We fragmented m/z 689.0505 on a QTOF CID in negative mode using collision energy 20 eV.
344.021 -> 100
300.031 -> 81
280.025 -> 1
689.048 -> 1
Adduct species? [2M-H]-. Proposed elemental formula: C14H10F3NO4S. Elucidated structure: CN(c1ccc(F)cc1)S(=O)(=O)c1cc(C(=O)O)c(F)cc1F. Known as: 2,4-difluoro-5-[(4-fluorophenyl)(methyl)sulfamoyl]benzoic acid.
